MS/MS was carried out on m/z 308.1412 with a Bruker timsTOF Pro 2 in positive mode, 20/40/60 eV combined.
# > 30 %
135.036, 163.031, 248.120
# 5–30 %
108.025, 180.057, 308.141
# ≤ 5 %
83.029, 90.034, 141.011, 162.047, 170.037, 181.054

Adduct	[M+H]+
Neutral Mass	307.1332
Precursor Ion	C15H19FN3O3+
Fragments	248.120 C13H15FN3O+, 180.057 C8H7FN3O+, 163.031 C8H4FN2O+, 135.036 C7H4FN2+, 90.034 C6H4N+
Formula	C15H18FN3O3
Rdbe	8
Groups	ester; amide; methoxy; pyridine; imidazole; aryl fluoride
Smiles	COC(=O)C(NC(=O)c1nc2ccccn2c1F)C(C)(C)C
Name	methyl (2S)-2-({3-fluoroimidazo[1,2-a]pyridin-2-yl}formamido)-3,3-dimethylbutanoate
